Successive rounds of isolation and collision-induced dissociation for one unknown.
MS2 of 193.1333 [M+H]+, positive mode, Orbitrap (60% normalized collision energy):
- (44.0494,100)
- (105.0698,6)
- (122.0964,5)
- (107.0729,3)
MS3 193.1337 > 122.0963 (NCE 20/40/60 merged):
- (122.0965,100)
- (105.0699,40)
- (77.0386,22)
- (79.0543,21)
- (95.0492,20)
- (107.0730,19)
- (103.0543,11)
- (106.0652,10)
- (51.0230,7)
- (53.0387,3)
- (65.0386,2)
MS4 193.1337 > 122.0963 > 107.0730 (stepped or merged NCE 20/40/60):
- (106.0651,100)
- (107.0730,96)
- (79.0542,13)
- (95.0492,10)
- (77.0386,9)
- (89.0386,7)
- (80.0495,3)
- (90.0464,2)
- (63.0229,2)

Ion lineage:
C11H17N2O+ -(C3H5NO)-> C8H12N+ -(CH3)-> C7H9N+
formula	C11H16N2O
class	Benzene and substituted derivatives / Xylenes
smiles	Cc1cccc(C)c1NC(=O)C(C)N
name	tocainide
